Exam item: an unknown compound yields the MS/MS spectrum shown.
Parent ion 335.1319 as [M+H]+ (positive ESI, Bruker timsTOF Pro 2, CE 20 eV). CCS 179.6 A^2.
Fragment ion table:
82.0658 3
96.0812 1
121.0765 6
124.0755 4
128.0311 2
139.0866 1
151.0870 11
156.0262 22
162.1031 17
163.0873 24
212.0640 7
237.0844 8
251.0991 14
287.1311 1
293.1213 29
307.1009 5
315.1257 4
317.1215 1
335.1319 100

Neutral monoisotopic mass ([M+H]+): 335.1319 - 1.0073 = 334.1246 Da
68 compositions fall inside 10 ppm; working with C16H16F2N4O2 (+1.5 ppm; RDBE 10).
Identify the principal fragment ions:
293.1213 C14H15F2N4O+, loss of C2H2O
251.0991 C13H13F2N2O+, loss of C3H4N2O
237.0844 C12H11F2N2O+, loss of C4H6N2O
162.1031 C9H12N3+, loss of C7H5F2NO2
156.0262 C7H4F2NO+, loss of C9H13N3O
151.0870 C8H11N2O+, loss of C8H6F2N2O
121.0765 C7H9N2+, loss of C9H8F2N2O2
Structure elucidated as Cc1nnc(C23CCC2CCN3C(=O)c2ccc(C(F)F)nc2)o1; its formula is C16H16F2N4O2.
